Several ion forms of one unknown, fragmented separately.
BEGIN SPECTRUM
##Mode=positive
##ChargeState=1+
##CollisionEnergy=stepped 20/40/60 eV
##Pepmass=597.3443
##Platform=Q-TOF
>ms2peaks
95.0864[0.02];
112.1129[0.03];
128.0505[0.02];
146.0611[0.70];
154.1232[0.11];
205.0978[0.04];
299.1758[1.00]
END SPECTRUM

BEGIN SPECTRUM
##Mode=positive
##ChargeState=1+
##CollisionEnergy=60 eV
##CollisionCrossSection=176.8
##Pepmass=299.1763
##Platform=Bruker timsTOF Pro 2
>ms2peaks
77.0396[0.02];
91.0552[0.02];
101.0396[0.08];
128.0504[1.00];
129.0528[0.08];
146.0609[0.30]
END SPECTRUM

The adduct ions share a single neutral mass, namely 298.1685 from 597.3443 as [2M+H]+, 298.1690 from 299.1763 as [M+H]+.
Deduce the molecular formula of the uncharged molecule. C18H22N2O2. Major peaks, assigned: from the [M+H]+ precursor, 146.0609 C9H8NO+, 128.0504 C9H6N+, 101.0396 C8H5+. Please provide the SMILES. O=C1CC(CC(=O)NC2CC3(CCC3)C2)c2ccccc2N1.
